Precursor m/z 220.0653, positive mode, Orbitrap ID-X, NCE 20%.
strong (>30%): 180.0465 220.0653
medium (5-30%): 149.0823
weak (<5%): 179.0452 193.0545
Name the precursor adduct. [M+H]+. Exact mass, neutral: 219.0579. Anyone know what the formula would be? C9H9N5S. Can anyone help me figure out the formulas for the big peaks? 193.0545 C8H9N4S+; 180.0465 C7H8N4S+; 149.0823 C7H9N4+. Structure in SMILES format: Cc1cc(C)n2nc(SCC#N)nc2n1.
